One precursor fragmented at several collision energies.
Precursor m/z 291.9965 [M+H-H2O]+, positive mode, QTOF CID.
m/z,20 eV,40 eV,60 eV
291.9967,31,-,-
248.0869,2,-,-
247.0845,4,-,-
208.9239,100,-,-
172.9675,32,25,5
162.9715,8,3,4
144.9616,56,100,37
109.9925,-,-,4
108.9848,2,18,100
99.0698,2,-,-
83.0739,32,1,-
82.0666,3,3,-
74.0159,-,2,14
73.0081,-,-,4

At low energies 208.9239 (C6H3Cl2O2S+) dominates the spectrum; 108.9848 (C6H2Cl+) does so at high energies.
FRAGMENTS: 208.9239 C6H3Cl2O2S+, 144.9616 C6H3Cl2+, 108.9848 C6H2Cl+, 83.0739 C5H9N+, 74.0159 C6H2+
FORMULA: C11H13Cl2NO3S
SMILES: CC1(O)CC(NS(=O)(=O)c2cc(Cl)cc(Cl)c2)C1
NAME: 3,5-dichloro-N-[(1r,3s)-3-hydroxy-3-methylcyclobutyl]benzene-1-sulfonamide
